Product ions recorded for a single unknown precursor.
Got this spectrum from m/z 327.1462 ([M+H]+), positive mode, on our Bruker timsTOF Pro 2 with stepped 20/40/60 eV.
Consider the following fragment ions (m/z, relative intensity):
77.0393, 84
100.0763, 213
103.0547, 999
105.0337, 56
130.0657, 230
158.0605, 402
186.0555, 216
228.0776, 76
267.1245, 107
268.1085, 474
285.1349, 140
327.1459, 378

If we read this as [M+H]+, the neutral should be 327.1462 - 1.0073 = 326.1389 Da.
Within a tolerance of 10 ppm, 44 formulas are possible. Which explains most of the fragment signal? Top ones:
C10H18N10OS +1.1 ppm, 100%
C17H18N4O3 +3.2 ppm, 100%
C12H19ClN8O +5.8 ppm, 100%
Result: C17H18N4O3 (+3.2 ppm, RDBE 11). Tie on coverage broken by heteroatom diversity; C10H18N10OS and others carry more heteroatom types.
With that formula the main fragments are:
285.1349 C15H17N4O2+, loss of ketene (C2H2O)
268.1085 C15H14N3O2+, loss of C2H5NO
267.1245 C15H15N4O+, loss of C2H4O2
228.0776 C12H10N3O2+, loss of C5H9NO
158.0605 C10H8NO+, loss of C7H11N3O2
130.0657 C9H8N+, loss of C8H11N3O3
100.0763 C5H10NO+, loss of C12H9N3O2
77.0393 C6H5+, loss of C11H14N4O3; phenyl
Cleavage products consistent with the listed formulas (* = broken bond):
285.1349 *NC(C)(C)c1noc(Cc2coc(-c3ccccc3)n2)n1
268.1085 *C(C)(C)c1noc(Cc2coc(-c3ccccc3)n2)n1
228.0776 *c1noc(Cc2coc(-c3ccccc3)n2)n1
158.0605 *Cc1coc(-c2ccccc2)n1
The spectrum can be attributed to N-(2-{5-[(2-phenyl-1,3-oxazol-4-yl)methyl]-1,2,4-oxadiazol-3-yl}propan-2-yl)acetamide, C17H18N4O3, CC(=O)NC(C)(C)c1noc(Cc2coc(-c3ccccc3)n2)n1.
